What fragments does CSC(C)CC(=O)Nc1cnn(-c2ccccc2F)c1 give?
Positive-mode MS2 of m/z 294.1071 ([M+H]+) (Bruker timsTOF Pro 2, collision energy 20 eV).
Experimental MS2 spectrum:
75.027 151 C3H7S+
89.042 80 C4H9S+
117.037 33 C5H9OS+
178.078 999 C9H9FN3+
204.057 46 C10H7FN3O+
294.107 489 C14H17FN3OS+
Collision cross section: 170.9
